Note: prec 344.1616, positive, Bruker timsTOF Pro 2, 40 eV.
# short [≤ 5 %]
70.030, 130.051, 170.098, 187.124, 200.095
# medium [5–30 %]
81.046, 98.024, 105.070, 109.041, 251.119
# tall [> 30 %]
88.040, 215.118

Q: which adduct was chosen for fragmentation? [M+H]+
MS2 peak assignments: 251.119 C16H15N2O+, 215.118 C13H15N2O+, 109.041 C5H5N2O+, 105.070 C8H9+, 98.024 C4H4NO2+, 88.040 C3H6NO2+, 81.046 C4H5N2+, 70.030 C3H4NO+
Which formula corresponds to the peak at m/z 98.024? C4H4NO2+
Lost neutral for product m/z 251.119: C2H7NO3
Elemental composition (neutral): C18H21N3O4
Translate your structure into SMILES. COC(=O)NCCC(=O)Nc1cccnc1Oc1cccc(C)c1C
